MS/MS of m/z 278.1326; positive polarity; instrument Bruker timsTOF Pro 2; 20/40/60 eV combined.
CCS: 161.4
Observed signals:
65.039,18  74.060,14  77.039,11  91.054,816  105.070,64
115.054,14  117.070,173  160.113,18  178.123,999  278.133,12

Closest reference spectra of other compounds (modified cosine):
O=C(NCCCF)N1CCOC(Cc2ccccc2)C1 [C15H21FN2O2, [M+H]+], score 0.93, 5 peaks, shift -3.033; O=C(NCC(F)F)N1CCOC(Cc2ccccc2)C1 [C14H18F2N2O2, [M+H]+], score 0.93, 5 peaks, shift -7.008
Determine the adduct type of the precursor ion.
[M+H]+
Formula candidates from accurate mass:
C14H19N3OS (+1.6 ppm), C19H16FN (-4.9 ppm), C13H24ClNOS (-5.0 ppm), C7H16FN9S (+7.2 ppm), C6H15F4N7O (-7.6 ppm); 20 CHNOPSFCl formulas within 10 ppm
Identify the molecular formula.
C14H19N3OS
Fragment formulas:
178.123 C11H16NO+, 117.070 C9H9+, 105.070 C8H9+, 91.054 C7H7+
What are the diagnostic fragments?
91.054 = benzyl/tropylium
Which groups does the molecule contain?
alcohol; tertiary amine; benzene ring
What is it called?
2-{methyl[(5-methyl-1,3,4-thiadiazol-2-yl)methyl]amino}-3-phenylpropan-1-ol
Report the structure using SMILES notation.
Cc1nnc(CN(C)C(CO)Cc2ccccc2)s1
